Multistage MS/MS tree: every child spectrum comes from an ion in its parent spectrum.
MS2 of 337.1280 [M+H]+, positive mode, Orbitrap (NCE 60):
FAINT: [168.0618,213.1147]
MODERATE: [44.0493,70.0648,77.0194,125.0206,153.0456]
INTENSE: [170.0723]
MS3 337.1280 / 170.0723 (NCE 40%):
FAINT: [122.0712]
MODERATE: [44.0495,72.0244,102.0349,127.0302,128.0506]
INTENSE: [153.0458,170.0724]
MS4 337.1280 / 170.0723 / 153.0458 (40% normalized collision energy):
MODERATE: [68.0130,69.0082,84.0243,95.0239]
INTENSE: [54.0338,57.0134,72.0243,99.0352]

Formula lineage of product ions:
C13H17F4N4O2+, minus C6H8F3NO gives C7H9FN3O+, minus H3N gives C7H6FN2O+
formula	C13H16F4N4O2
smiles	Cc1nc(N2CCN(C(=O)CCC(F)(F)F)CC2)[nH]c(=O)c1F
